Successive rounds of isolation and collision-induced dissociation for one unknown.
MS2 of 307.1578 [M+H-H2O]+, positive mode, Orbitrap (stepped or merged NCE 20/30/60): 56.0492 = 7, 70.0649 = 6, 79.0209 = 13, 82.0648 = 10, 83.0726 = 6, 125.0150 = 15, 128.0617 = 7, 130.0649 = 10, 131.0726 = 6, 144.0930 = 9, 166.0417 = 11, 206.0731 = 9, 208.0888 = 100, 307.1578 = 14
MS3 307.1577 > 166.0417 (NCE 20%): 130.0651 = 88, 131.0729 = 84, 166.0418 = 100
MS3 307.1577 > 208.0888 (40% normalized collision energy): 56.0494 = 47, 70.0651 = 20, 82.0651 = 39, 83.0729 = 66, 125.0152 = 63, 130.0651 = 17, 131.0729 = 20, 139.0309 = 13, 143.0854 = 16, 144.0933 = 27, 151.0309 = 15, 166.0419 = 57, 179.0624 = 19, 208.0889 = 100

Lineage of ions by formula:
C17H24ClN2O+ -(C8H15NO)-> C9H9ClN+
C17H24ClN2O+ -(C5H9NO)-> C12H15ClN+
FORMULA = C17H25ClN2O2
SMILES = CC(C)CNC(=O)N1CCC(C(O)c2ccc(Cl)cc2)CC1
